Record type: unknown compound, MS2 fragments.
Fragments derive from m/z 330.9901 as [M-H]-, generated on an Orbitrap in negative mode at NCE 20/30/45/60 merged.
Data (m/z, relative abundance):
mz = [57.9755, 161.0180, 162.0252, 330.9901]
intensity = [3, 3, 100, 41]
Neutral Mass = 331.9983
Formula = C15H13BrN2S
Smiles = Cc1ccc2nc(SCc3ccc(Br)cc3)[nH]c2c1
